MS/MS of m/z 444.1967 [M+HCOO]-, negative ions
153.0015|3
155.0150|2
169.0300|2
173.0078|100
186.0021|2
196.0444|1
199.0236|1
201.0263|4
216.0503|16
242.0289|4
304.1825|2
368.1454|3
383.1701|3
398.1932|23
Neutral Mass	399.1992
Formula	C19H30FN3O3S
Fragments	398.1932 C19H29FN3O3S-; 368.1454 C17H23FN3O3S-; 242.0289 C10H9FNO3S-; 216.0503 C9H11FNO2S-; 173.0078 C7H6FO2S-
Smiles	CC(NC(=O)NC1CCN(C(C)(C)C)CC1)c1ccc(S(C)(=O)=O)c(F)c1
Instrument	Bruker timsTOF Pro 2
Collision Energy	40 eV
Ccs	212.1
